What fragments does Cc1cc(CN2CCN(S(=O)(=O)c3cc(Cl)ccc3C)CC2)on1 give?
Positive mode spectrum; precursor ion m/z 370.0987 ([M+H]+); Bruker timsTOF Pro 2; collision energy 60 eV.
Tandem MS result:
	68.051(18) [C4H6N+]
	83.061(23) [C4H7N2+]
	85.077(29) [C4H9N2+]
	96.045(100) [C5H6NO+]
	97.077(47) [C5H9N2+]
	98.061(17) [C5H8NO+]
	125.016(24) [C7H6Cl+]
	139.087(45) [C7H11N2O+]
